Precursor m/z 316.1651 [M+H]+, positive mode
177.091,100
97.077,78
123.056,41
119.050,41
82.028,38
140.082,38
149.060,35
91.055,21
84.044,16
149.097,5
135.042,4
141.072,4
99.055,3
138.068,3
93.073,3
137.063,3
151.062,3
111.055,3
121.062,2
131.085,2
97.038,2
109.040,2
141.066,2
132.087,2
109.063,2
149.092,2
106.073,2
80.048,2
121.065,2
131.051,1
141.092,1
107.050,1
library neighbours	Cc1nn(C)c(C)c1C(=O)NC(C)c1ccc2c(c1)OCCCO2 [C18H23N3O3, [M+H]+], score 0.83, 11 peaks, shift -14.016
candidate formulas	C17H21N3O3 (-1.5 ppm), C8H23FN7O3P (-1.8 ppm), C13H17N9O (+7.0 ppm), C18H19F2N3 (+9.9 ppm); 33 CHNOPSFCl formulas within 10 ppm
formula	C17H21N3O3
precursor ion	C17H22N3O3+
fragments	177.091 C11H13O2+; 140.082 C6H10N3O+; 123.056 C6H7N2O+; 119.050 C8H7O+; 97.077 C5H9N2+
smiles	Cc1c(C(=O)NC(C)c2ccc3c(c2)OCCCO3)cnn1C
instrument	Bruker timsTOF Pro 2
collision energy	40 eV
ccs	181.1
